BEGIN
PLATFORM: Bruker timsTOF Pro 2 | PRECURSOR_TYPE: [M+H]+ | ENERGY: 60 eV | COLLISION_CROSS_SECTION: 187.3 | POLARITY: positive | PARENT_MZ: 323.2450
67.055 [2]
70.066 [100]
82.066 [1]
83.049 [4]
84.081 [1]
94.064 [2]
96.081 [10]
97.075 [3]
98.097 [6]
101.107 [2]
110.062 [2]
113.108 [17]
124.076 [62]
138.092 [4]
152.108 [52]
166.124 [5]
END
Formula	C17H30N4O2
Fragments	152.108 C9H14NO+; 124.076 C7H10NO+; 70.066 C4H8N+
Groups	amide; tertiary amine; piperidine; piperazine
Smiles	CN1CCN(C(=O)CN2CCC(NC(=O)C3CCC3)CC2)CC1
Name	N-{1-[2-(4-methylpiperazin-1-yl)-2-oxoethyl]piperidin-4-yl}cyclobutanecarboxamide
